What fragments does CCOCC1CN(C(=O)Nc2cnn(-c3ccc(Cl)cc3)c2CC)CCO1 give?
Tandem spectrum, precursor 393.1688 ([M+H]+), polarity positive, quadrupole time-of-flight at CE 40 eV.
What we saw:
- S, above 30% of base peak: 248.059 [C12H11ClN3O+]
- M, 5-30%: 213.090 205.053 [C11H10ClN2+] 170.083 [C8H12NO3+] 233.036
- W, below 5%: 220.028 [C10H7ClN3O+] 212.083 [C12H10N3O+]
